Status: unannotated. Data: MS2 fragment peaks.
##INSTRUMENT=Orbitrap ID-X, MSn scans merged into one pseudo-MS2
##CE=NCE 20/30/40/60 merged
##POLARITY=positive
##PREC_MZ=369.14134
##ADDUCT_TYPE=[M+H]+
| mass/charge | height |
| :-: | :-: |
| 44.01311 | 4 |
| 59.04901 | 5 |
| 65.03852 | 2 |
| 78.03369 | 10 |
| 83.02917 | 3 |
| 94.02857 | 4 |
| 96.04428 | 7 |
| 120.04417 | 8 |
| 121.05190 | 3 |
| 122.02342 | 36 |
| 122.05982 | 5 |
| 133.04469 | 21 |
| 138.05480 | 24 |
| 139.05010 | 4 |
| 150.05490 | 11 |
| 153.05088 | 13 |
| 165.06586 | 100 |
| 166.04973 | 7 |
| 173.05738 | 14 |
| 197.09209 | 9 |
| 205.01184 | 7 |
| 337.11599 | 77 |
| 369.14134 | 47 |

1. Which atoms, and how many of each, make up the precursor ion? C18H20F3N2O3+
2. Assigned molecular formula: C18H19F3N2O3
3. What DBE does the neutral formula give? 9
4. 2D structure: c1c(C(C)NC(=O)c2ccc(=O)n(CCOC)c2)cccc1C(F)(F)F
